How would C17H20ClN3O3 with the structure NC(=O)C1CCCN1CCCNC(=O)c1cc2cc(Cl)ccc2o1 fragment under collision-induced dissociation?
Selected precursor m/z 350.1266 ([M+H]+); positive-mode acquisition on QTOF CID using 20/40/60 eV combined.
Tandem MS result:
big peaks (> 30 %): 178.990 [C9H4ClO2+] 236.048 [C12H11ClNO2+]. mid-size peaks (5–30 %): 123.001 [C7H4Cl+] 305.106 [C16H18ClN2O2+] 350.127 [C17H21ClN3O3+].
CCS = 186.5
